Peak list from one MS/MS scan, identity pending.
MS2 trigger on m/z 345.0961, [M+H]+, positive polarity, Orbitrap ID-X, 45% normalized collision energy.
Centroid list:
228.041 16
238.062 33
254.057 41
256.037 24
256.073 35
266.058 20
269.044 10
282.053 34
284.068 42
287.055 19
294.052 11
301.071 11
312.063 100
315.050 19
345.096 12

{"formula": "C18H16O7", "name": "Obtusin", "smiles": "COc1cc2c(c(O)c1OC)C(=O)c1c(cc(C)c(O)c1OC)C2=O", "reported_from": "Senna obtusifolia, Senna tora, Laurencia obtusa, Laurencia dendroidea"}
